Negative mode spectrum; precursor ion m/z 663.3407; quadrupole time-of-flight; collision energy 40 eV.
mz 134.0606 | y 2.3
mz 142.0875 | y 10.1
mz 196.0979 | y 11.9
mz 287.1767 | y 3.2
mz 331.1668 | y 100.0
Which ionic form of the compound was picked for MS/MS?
[2M-H]-
What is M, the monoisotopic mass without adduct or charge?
332.1736
Empirical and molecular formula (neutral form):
C18H24N2O4
Top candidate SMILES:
Cc1ccccc1C(=O)NCCC(=O)NC1(C(=O)O)CCCCC1
